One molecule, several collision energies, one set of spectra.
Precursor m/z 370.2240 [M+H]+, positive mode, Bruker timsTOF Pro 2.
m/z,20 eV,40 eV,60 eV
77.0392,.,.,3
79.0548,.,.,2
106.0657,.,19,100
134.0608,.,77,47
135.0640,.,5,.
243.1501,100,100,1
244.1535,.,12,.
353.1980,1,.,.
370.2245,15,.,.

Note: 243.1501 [C15H19N2O+] is the top peak at low CE, replaced by 106.0657 [C7H8N+] once the energy is high.
FORMULA	C20H27N5O2
SMILES	CC(C)n1c(C2C(C3CC3)CCN2Cc2ccc(C(N)=O)cc2)n[nH]c1=O
